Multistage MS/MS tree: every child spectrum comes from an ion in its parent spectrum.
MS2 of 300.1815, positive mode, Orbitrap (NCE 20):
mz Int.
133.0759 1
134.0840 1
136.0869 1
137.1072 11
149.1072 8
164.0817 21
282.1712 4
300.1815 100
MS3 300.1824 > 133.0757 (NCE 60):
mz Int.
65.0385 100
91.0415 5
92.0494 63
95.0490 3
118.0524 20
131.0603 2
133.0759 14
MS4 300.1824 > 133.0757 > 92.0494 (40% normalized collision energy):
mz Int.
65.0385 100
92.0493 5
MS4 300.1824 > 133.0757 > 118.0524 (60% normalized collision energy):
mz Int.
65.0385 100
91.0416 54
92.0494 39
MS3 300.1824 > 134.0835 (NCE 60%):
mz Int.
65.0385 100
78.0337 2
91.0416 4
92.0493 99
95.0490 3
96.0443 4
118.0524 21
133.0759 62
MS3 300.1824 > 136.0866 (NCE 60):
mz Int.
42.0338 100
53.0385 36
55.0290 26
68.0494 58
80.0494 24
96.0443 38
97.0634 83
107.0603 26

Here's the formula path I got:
C16H22N5O+ -(C8H13N3O)-> C8H9N2+ -(C2H3N)-> C6H6N+
C16H22N5O+ -(C8H13N3O)-> C8H9N2+ -(CH3)-> C7H6N2+
C16H22N5O+ -(C8H12N3O)-> C8H10N2+
C16H22N5O+ -(C9H12N2O)-> C7H10N3+
ADDUCT: [M+H]+
FORMULA: C16H21N5O
SMILES: Cc1nc2n(n1)CC(C(=O)Nc1ccccc1N(C)C)CC2
